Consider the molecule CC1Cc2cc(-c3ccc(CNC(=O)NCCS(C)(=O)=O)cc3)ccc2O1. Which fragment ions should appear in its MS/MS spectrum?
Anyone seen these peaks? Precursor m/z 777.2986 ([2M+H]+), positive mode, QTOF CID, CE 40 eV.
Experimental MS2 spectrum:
m/z = 124.044; ab = 92; ion = C3H10NO2S+
m/z = 179.050; ab = 13; ion = C13H7O+
m/z = 223.113; ab = 100; ion = C16H15O+
m/z = 389.153; ab = 33; ion = C20H25N2O4S+
Collision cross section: 274.7
